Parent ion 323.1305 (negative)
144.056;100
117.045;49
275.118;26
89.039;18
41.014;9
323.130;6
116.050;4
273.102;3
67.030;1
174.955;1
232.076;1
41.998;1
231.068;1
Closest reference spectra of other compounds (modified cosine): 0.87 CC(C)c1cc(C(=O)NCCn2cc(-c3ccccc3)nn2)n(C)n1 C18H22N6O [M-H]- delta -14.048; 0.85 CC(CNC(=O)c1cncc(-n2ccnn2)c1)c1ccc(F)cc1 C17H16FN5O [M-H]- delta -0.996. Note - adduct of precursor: [M-H]-. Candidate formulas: C18H25FS2 (-1.2 ppm), C11H25N4O3PS (-2.2 ppm), C18H17FN4O (-2.7 ppm); 23 CHNOPSFCl formulas within 5 ppm. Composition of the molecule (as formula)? C18H17FN4O. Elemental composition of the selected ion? C18H16FN4O-. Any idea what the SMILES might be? Cc1cccc(C(=O)NCCn2cc(-c3ccccc3)nn2)c1F. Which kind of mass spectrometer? Orbitrap ID-X, MSn scans merged into one pseudo-MS2. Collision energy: stepped or merged NCE 15/20/40/60.
